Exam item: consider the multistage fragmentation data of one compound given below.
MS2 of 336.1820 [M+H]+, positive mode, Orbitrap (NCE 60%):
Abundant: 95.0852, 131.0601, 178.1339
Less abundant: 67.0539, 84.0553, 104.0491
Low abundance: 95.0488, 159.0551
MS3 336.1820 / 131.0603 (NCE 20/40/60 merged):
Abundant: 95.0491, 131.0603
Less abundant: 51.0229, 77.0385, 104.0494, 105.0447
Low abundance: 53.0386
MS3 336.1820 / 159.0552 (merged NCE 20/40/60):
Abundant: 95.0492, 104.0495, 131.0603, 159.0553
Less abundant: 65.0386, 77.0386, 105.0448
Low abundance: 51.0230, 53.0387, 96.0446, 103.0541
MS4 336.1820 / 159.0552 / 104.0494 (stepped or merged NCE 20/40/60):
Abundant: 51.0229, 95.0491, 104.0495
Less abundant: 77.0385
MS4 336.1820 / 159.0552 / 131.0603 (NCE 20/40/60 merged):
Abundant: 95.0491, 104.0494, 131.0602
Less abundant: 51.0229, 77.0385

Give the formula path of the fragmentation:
C19H22N5O+, minus C11H15N3O gives C8H7N2+
C19H22N5O+, minus C10H15N3 gives C9H7N2O+, minus C2HNO gives C7H6N+
C19H22N5O+, minus C10H15N3 gives C9H7N2O+, minus CO gives C8H7N2+
{"formula": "C19H21N5O", "smiles": "O=C(Cc1[nH]nc2ccccc12)Nc1cc(C2CC3CCC2C3)[nH]n1"}
